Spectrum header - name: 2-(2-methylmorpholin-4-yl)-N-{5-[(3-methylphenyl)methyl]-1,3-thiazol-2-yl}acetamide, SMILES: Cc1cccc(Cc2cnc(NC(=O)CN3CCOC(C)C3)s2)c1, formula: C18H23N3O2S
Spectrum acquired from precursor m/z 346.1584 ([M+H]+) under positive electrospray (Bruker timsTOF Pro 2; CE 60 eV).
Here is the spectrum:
70.066   4 C4H8N+
84.081   21 C5H10N+
86.061   2 C4H8NO+
86.097   4 C5H12N+
96.081   11 C6H10N+
99.068   10 C5H9NO+
105.070   3 C8H9+
114.092   100 C6H12NO+
